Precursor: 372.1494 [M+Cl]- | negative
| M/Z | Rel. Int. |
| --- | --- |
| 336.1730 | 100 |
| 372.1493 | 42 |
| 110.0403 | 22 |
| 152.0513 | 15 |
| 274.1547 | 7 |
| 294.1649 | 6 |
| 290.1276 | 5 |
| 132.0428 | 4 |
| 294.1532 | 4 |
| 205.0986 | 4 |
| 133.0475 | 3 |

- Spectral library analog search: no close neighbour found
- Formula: C17H24FN3O3
- Identify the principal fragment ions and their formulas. 336.1730 C17H23FN3O3-; 294.1649 C15H21FN3O2-; 274.1547 C15H20N3O2-; 152.0513 C8H7FNO-; 110.0403 C6H5FN-
- Putative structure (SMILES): CCC(CO)N1CCN(C(=O)c2cc(NC(C)=O)ccc2F)CC1
- Instrument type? Bruker timsTOF Pro 2
- Collision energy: stepped 20/40/60 eV
- CCS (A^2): 184.6
